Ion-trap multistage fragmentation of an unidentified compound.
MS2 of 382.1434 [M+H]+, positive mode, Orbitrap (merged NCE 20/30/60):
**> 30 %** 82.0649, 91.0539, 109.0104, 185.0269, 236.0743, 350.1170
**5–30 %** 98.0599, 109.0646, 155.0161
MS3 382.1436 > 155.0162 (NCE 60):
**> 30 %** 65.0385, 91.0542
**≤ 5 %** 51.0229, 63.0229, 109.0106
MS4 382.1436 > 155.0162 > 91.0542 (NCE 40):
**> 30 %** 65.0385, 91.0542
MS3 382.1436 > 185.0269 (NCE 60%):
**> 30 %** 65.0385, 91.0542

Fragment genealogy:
C17H24N3O5S+ -(C10H17N3O3)-> C7H7O2S+ -(O2S)-> C7H7+
C17H24N3O5S+ -(C9H15N3O2)-> C8H9O3S+
{"formula": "C17H23N3O5S", "smiles": "COCc1ccccc1S(=O)(=O)N1CCC(C2(C)NC(=O)NC2=O)CC1"}
